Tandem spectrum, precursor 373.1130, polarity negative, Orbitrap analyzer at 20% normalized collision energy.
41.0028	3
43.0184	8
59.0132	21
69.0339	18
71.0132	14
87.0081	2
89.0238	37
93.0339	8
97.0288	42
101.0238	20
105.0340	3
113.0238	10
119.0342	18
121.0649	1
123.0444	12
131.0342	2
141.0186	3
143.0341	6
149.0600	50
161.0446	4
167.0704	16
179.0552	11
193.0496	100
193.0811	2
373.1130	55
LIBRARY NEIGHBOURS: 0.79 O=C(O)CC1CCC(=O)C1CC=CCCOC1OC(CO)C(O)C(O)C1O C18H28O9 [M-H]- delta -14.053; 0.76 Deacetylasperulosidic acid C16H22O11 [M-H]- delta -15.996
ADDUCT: [M-H]-
CANDIDATE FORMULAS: C13H28ClN2O4PS (+1.8 ppm), C16H22O10 (-2.7 ppm), C10H21ClF2N8OS (-3.4 ppm); 62 CHNOPSFCl formulas within 5 ppm
FORMULA: C16H22O10
RDBE: 6
NP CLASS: Terpenoids / Monoterpenoids / Secoiridoid monoterpenoids
NAME: Secologanic acid
SMILES: C=CC1C(OC2OC(CO)C(O)C(O)C2O)OC=C2C(=O)OC(O)CC21
MAIN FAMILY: Rubiaceae
